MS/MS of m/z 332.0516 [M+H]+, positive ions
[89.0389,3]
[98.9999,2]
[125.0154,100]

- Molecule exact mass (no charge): 331.0434
- Formulas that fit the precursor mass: C7H6F5N7O3 (-2.7 ppm), C17H14ClNO2S (+2.9 ppm), C12H11F6NOS (-6.7 ppm), C11H14F4NO2PS (+7.3 ppm); 91 CHNOPSFCl formulas within 10 ppm
- Give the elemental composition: C17H14ClNO2S
- State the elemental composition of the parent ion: C17H15ClNO2S+
- Determine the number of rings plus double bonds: 11
- Translate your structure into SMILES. O=S(Cc1ccc(Cl)cc1)Cc1cc(-c2ccccc2)on1
- Instrument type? Bruker timsTOF Pro 2
- CE: 40 eV
- CCS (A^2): 169.9
